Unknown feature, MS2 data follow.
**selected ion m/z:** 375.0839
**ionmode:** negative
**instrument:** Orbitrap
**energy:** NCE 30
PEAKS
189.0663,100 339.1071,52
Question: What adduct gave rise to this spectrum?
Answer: [M+Cl]-
Question: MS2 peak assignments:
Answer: 339.1071 C15H14F3N4O2-
Question: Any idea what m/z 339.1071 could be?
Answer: C15H14F3N4O2-
Question: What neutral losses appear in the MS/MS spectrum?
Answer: ClH (hydrogen chloride) to 339.1071
Question: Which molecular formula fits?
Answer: C15H15F3N4O2
Question: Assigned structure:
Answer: CCC(=O)Nc1ccc(NC(=O)c2cc(C(F)(F)F)nn2C)cc1
